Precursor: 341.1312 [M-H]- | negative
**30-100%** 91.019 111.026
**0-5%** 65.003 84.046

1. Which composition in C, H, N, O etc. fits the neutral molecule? C19H19FN2O3
2. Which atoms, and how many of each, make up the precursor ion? C19H18FN2O3-
3. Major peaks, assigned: 111.026 C6H4FO-, 91.019 C6H3O-
4. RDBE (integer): 11
5. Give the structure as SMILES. C1(=O)CCCN1Cc1ccccc1CNC(=O)c1c(O)cccc1F
6. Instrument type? Bruker timsTOF Pro 2
7. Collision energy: 60 eV
8. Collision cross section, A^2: 179.0
